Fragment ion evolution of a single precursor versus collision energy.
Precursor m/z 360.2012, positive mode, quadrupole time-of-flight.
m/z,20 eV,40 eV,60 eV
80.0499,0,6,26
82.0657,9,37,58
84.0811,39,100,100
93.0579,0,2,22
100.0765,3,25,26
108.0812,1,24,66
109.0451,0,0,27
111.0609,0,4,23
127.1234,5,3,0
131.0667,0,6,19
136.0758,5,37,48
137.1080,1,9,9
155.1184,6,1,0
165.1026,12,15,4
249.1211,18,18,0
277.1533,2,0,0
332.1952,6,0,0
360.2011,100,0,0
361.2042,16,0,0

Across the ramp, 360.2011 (C16H25F3N5O+) is the base peak at the low end and 84.0811 (C5H10N+) at the high end.
Q: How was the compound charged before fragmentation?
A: [M+H]+
Q: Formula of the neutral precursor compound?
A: C16H24F3N5O
Q: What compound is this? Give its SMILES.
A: Cc1c(C(=O)NC2CCCCC2C(F)(F)F)nnn1C1CCNCC1
